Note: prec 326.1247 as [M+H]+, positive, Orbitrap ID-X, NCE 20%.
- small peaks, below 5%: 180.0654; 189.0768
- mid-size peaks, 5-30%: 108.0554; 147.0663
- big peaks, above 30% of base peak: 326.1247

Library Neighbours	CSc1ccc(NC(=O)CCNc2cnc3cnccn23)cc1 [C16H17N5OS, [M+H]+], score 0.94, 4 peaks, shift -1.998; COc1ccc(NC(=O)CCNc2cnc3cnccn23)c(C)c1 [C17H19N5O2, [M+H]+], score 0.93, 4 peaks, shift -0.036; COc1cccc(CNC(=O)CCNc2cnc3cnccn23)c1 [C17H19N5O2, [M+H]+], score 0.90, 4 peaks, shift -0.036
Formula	C16H15N5O3
Fragments	147.0663 C7H7N4+
Name	N-(2H-1,3-BENZODIOXOL-5-YL)-3-({IMIDAZO[1,2-A]PYRAZIN-3-YL}AMINO)PROPANAMIDE
Smiles	O=C(CCNc1cnc2cnccn12)Nc1ccc2c(c1)OCO2
